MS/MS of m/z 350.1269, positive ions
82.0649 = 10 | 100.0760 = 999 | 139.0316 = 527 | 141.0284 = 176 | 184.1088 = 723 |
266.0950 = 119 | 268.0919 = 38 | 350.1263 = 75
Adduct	[M+H]+
Candidate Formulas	C17H20ClN3O3 (+0.9 ppm), C13H21F2N5S2 (-2.9 ppm), C12H20ClF4N3O2 (+4.6 ppm), C18H23NO2S2 (+7.5 ppm); 80 CHNOPSFCl formulas within 10 ppm
Formula	C17H20ClN3O3
Fragments	184.1088 C8H14N3O2+; 139.0316 C8H8Cl+; 100.0760 C5H10NO+
Smiles	n1c(C)noc1C1C(C)OCCN1C(=O)Cc1cccc(C)c1Cl
Name	2-(2-chloro-3-methylphenyl)-1-[(2R,3S)-2-methyl-3-(3-methyl-1,2,4-oxadiazol-5-yl)morpholin-4-yl]ethan-1-one
Instrument	Bruker timsTOF Pro 2
Collision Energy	20 eV
Ccs	177.1
